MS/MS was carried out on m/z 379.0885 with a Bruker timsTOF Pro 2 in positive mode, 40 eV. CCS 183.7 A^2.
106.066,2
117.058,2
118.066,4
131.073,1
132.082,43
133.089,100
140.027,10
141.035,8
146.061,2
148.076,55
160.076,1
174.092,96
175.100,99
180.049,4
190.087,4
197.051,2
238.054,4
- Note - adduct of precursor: [M+H]+
- What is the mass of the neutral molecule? 378.0805
- Formulas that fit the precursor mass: C17H11FN8S (+0.2 ppm), C18H19ClN2O3S (+1.9 ppm), C10H24Cl2N6OS2 (-4.7 ppm), C11H20ClFN2O9 (-7.7 ppm), C12H24Cl2N2O5S (+7.7 ppm); 167 CHNOPSFCl formulas within 10 ppm
- Molecular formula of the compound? C18H19ClN2O3S
- Assign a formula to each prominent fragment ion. 174.092 C11H12NO+; 148.076 C9H10NO+; 140.027 C7H7ClN+; 133.089 C9H11N+; 132.082 C9H10N+
- Annotated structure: Cc1ccc(Cl)cc1NS(=O)(=O)c1ccc2c(c1)CCCN2C(C)=O
